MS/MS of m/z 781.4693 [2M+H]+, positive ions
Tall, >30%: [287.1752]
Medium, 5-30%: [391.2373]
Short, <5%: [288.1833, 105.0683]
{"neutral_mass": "390.2307", "formula": "C25H30N2O2", "precursor_ion": "C50H61N4O4+", "smiles": "C(C)(c1ccccc1)N(C(=O)c1ccc(CN2CCCC2=O)cc1)C1CCCC1", "instrument": "Bruker timsTOF Pro 2", "collision_energy": "40 eV", "ccs": "284.9"}
